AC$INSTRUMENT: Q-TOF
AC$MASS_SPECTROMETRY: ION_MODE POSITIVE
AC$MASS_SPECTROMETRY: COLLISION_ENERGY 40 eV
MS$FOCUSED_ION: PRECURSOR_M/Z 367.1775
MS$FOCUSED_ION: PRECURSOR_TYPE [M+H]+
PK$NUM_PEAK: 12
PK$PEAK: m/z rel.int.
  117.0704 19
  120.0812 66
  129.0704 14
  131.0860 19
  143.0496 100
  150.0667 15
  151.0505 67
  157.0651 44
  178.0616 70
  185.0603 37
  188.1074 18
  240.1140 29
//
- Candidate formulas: C20H22N4O3 (+2.8 ppm), C18H24F2N4S (+3.4 ppm), C10H23ClF4N8 (+8.7 ppm); 61 CHNOPSFCl formulas within 10 ppm
- Give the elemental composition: C20H22N4O3
- Which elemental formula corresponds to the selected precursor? C20H23N4O3+
- Identify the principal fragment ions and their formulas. 178.0616 C8H8N3O2+; 151.0505 C7H7N2O2+; 143.0496 C10H7O+
- Predicted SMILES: CN1C(=O)CCC(C(=O)N2CCc3nc[nH]c(=O)c3C2)C1c1ccccc1
